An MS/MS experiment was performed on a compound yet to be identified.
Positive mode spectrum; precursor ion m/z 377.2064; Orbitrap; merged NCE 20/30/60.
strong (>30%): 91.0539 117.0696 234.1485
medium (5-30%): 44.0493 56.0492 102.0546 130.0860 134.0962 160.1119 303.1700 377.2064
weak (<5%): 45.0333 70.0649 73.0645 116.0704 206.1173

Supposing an [M+H]+ ion, M works out to 377.2064 - 1.0073 = 376.1991 Da.
At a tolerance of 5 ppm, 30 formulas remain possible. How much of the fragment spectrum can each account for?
C14H29N6O4P +0.9 ppm, 100%
C18H30F2N2O2S -1.3 ppm, 100%
C20H28N2O5 -1.9 ppm, 100%
C13H25FN8O4 +2.2 ppm, 100%
Coverage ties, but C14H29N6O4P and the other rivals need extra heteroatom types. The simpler C20H28N2O5 is right (-1.9 ppm; RDBE 8).
How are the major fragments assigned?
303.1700 C17H23N2O3+, loss of C3H6O2
234.1485 C14H20NO2+, loss of C6H9NO3
117.0696 C9H9+, loss of C11H20N2O5
91.0539 C7H7+, loss of C13H22N2O5; benzyl/tropylium
56.0492 C3H6N+, loss of C17H23NO5
Which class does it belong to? Amino acids, peptides, and analogues
The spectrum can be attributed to enalapril, C20H28N2O5, CCOC(=O)C(CCc1ccccc1)NC(C)C(=O)N1CCCC1C(=O)O.
